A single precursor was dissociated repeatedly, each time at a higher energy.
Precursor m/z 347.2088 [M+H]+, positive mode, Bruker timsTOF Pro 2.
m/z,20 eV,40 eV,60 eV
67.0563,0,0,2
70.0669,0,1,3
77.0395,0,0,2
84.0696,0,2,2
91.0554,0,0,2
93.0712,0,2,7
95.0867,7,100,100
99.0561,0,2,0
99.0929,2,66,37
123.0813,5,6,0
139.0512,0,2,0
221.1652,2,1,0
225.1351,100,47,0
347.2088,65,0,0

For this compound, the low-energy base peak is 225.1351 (C10H17N4O2+) and the high-energy base peak is 95.0867 (C7H11+).
Fragments	225.1351 C10H17N4O2+, 99.0929 C5H11N2+, 95.0867 C7H11+
Formula	C18H26N4O3
Smiles	Cc1cc(NC(=O)CN2CCN(C(=O)C3CC4CCC3C4)CC2)no1
